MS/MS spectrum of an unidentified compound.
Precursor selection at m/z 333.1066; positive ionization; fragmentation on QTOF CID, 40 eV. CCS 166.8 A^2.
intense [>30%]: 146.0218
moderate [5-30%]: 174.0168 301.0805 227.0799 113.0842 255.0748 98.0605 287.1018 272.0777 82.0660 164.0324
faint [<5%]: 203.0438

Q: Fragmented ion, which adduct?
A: [M+H]+
Q: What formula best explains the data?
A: C14H15F3N2O4
Q: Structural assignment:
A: COCC1(C(=O)O)CCCN1C(=O)c1ccc(C(F)(F)F)cn1
